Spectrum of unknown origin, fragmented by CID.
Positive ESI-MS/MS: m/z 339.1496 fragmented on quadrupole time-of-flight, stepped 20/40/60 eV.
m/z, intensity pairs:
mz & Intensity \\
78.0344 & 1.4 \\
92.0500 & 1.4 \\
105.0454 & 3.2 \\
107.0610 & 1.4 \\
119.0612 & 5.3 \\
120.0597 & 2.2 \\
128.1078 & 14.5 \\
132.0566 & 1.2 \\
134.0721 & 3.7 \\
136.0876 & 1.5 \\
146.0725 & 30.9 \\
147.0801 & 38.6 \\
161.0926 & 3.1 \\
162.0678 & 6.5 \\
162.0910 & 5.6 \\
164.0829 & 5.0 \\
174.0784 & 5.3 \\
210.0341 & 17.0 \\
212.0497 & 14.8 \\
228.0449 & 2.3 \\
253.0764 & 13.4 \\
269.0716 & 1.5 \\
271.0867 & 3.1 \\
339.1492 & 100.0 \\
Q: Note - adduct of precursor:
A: [M+H]+
Q: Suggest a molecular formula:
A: C15H22N4O3S
Q: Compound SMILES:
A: CCC1(C)COCCN1S(=O)(=O)c1cnc2c(c1)c(C)nn2C
